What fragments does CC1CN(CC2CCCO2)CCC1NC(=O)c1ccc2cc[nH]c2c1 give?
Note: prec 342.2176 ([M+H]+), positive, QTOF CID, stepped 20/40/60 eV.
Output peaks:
89.0393 (4.2), 114.0919 (2.2), 116.0499 (45.3), 144.0451 (100.0), 182.1543 (22.6), 199.1811 (3.0), 241.1339 (2.8), 342.2182 (93.7)
Ion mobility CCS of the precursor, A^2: 190.0
